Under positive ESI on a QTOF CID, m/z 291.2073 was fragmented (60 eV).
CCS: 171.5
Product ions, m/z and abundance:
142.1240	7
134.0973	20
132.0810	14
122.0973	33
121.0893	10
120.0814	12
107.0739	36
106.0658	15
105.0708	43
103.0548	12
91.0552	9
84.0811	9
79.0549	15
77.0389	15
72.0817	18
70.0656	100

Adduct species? [M+H]+. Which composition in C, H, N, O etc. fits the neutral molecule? C17H26N2O2. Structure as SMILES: Cc1ccc(C)c(NC(=O)CN2CC(C)OCC2(C)C)c1.
